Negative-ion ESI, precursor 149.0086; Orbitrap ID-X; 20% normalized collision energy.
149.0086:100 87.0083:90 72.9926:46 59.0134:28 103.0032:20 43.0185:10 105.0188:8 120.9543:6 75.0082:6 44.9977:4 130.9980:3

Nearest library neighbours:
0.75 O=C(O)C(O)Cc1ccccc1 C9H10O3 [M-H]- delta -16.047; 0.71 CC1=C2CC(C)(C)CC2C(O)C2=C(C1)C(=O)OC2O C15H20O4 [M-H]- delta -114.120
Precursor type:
[M-H]-
Formulas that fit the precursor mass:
C4H6O6 (-3.7 ppm)
What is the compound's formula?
C4H6O6
Any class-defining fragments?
59.0134 = acetate or sugar cross-ring ion
Assign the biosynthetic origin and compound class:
Fatty acids > Fatty Acids and Conjugates
SMILES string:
C(=O)(O)C(O)C(O)C(=O)O
Identified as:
Tartaric acid
